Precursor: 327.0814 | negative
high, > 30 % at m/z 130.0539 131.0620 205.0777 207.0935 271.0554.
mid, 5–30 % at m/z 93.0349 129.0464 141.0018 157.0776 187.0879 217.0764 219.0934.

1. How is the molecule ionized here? [M-H]-
2. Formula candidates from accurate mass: C13H19ClF2O5 (-0.7 ppm), C17H14ClFN4 (-1.3 ppm), C17H16N2O3S (+1.6 ppm), C14H23ClF2S2 (-3.4 ppm), C14H15ClF2N4O (-4.8 ppm); 77 CHNOPSFCl formulas within 10 ppm
3. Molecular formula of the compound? C17H16N2O3S
4. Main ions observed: 271.0554 C14H11N2O2S-; 187.0879 C11H11N2O-; 157.0776 C10H9N2-; 141.0018 C6H5O2S-
5. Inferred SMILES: Cc1coc(-c2cc(NS(=O)(=O)c3ccccc3)ccc2C)n1
6. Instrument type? Bruker timsTOF Pro 2
7. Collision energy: 60 eV
8. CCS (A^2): 180.7
